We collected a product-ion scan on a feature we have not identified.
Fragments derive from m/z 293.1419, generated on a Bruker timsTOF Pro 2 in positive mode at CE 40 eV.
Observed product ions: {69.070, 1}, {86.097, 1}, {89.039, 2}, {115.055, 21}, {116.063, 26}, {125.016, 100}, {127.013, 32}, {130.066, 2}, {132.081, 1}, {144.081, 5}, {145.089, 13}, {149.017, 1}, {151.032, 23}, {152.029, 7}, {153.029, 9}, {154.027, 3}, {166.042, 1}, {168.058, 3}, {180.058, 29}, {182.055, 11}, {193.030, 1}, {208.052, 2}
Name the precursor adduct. [M+H]+
Determine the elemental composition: C16H21ClN2O
In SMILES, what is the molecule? O=C(CNC1(c2cccc(Cl)c2)CC1)NCC1CCC1
What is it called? 2-{[1-(3-chlorophenyl)cyclopropyl]amino}-N-(cyclobutylmethyl)acetamide
